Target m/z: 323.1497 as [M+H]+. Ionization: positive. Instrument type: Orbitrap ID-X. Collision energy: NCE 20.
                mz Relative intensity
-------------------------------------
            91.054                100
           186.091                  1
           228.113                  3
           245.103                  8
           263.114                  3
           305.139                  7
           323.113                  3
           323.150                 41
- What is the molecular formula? C18H18N4O2
- Please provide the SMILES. c1ccccc1CN1CC(Cn2ccn3nccc3c2=O)CC1=O
